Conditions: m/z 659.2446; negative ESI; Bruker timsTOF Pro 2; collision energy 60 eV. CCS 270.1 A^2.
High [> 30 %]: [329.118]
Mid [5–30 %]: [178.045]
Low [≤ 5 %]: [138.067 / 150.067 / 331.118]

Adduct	[2M-H]-
Formula	C15H18N6OS
Rdbe	10
Groups	piperidine; thiophene; pyrimidine
Smiles	C1CC(c2nc(=O)[nH][nH]2)CCN1c1ncnc2sc(CC)cc12
Name	5-(1-{6-ethylthieno[2,3-d]pyrimidin-4-yl}piperidin-4-yl)-2,3-dihydro-1H-1,2,4-triazol-3-one
